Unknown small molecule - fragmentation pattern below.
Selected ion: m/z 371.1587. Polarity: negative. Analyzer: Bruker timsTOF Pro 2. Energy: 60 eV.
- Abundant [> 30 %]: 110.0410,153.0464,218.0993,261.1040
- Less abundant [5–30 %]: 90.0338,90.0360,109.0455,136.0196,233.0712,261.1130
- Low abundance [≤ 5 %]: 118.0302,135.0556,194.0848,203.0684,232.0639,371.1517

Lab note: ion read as [M-H]-, so M = 371.1587 + 1.0073 = 372.1660 Da.
At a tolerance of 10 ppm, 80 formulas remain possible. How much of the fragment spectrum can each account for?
C18H23F3N2O3 -0.3 ppm, 94%
C14H22F2N8S +1.0 ppm, 96%
C11H23F3N8OS -2.1 ppm, 94%
C21H22F2N2O2 +2.8 ppm, 100%
C21H25FN2OS -3.2 ppm, 99%
Result: C21H22F2N2O2 (+2.8 ppm, RDBE 11). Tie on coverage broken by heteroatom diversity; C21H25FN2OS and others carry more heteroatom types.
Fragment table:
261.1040 C14H14FN2O2-, loss of C7H7F
153.0464 C7H6FN2O-, loss of C14H15FO
110.0410 C6H5FN-, loss of C15H16FNO2
109.0455 C7H6F-, loss of C14H15FN2O2
90.0338 C6H4N-, loss of C15H17F2NO2
Interpreted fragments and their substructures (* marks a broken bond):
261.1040 *C1(C(=O)Nc2ccc(F)c(C(N)=O)c2)CCCCC1
153.0464 *Nc1ccc(F)c(C(N)=O)c1
110.0410 *Nc1ccc(F)c(*)c1
109.0455 *Cc1cccc(F)c1
These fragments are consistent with 2-fluoro-5-{1-[(3-fluorophenyl)methyl]cyclohexaneamido}benzamide, C21H22F2N2O2 (NC(=O)c1cc(NC(=O)C2(Cc3cccc(F)c3)CCCCC2)ccc1F).
